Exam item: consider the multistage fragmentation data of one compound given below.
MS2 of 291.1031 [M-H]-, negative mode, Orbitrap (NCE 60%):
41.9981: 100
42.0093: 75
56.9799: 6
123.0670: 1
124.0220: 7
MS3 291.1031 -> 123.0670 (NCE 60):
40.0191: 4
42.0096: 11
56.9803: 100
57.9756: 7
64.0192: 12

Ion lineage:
C12H15N6OS- -(C7H8N2OS)-> C5H7N4-
- Composition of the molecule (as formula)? C12H16N6OS
- Candidate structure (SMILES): CC(C)C(NC(=O)c1csc(C2CC2)n1)c1nn[nH]n1
